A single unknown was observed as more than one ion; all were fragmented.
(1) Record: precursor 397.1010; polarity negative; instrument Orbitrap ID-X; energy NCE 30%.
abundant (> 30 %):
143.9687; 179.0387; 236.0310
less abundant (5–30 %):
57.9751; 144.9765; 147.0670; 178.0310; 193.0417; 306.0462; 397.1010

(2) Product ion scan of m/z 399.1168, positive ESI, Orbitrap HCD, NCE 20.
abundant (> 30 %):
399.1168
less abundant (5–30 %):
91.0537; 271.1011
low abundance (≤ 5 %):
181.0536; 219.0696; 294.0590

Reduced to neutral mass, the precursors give 398.1083 from 397.1010 as [M-H]-, 398.1095 from 399.1168 as [M+H]+.
{"formula": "C17H18N8S2", "fragments": "from the [M+H]+ precursor, 294.0590 C10H12N7S2+, 219.0696 C10H11N4S+, 91.0537 C7H7+", "smiles": "Cc1cc(C)n2nc(SCc3nnc(SCc4ccccc4)n3N)nc2n1"}
